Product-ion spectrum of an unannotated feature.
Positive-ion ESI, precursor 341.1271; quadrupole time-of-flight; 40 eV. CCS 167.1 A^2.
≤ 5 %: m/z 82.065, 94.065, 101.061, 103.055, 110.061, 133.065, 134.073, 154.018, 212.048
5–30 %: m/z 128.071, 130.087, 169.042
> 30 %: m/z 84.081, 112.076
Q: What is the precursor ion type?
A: [M+H]+
Q: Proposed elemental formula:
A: C16H21ClN2O4
Q: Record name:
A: 1-{[2-(4-chloro-3-methoxyphenyl)ethyl]carbamoyl}piperidine-3-carboxylic acid
Q: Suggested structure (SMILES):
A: C1C(C(=O)O)CCCN1C(=O)NCCc1ccc(Cl)c(OC)c1
